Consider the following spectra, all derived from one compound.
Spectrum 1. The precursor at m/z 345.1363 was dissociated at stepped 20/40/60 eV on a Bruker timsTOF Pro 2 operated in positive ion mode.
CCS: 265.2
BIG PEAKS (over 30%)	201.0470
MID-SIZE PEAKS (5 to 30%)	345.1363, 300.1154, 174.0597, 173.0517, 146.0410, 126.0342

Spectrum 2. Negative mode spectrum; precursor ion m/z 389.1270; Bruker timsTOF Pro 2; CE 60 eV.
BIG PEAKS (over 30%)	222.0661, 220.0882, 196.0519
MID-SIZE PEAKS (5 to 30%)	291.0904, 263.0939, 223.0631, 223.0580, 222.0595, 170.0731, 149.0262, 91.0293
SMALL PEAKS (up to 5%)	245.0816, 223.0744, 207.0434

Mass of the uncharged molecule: 344.1290 from 345.1363 as [M+H]+; 344.1288 from 389.1270 as [M+HCOO]-.
From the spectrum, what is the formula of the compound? C17H17FN4O3
Which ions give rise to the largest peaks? from the [M+HCOO]- precursor, 263.0939 C15H11N4O-, 223.0631 C12H7N4O-, 222.0661 C13H8N3O-, 220.0882 C14H10N3-, 196.0519 C11H6N3O-
Canonical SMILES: COC1CC(C(N)=O)N(C(=O)c2ccc(-c3cncnc3)cc2F)C1
